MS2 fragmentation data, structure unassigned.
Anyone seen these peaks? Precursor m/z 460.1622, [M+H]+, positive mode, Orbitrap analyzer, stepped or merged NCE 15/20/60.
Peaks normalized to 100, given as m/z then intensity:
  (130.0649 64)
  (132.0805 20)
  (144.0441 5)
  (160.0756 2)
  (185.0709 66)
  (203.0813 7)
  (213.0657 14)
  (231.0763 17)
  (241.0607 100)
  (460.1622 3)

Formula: C24H21N5O5
Groups: amide, imide, urea, benzene ring, indole
Smiles: CC1(c2cccc(CNC(=O)CN3C(=O)Cn4c(cc5ccccc54)C3=O)c2)NC(=O)NC1=O
